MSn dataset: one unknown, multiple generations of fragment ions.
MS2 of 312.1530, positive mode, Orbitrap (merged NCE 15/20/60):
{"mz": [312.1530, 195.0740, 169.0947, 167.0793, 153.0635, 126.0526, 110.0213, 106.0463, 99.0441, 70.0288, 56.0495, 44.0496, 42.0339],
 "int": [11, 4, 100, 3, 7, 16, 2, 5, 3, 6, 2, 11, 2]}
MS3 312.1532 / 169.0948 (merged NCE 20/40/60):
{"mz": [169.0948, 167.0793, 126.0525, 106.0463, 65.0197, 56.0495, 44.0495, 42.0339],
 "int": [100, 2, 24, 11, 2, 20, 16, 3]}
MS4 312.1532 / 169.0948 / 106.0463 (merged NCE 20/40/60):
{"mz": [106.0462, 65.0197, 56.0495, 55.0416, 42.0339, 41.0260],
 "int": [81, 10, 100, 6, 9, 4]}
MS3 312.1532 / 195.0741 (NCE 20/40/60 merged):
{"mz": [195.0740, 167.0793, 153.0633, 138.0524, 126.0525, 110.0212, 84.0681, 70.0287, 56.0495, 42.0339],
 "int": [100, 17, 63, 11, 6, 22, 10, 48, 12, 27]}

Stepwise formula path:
C12H21F3N3O3+, minus C6H9NO3 gives C6H12F3N2+, minus C2H6FN gives C4H6F2N+
C12H21F3N3O3+, minus C5H11NO2 gives C7H10F3N2O+
Identify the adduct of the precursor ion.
[M+H]+
Formula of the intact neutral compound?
C12H20F3N3O3
Top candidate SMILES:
O=C(NCC1COCCO1)N1CCN(CC(F)(F)F)CC1
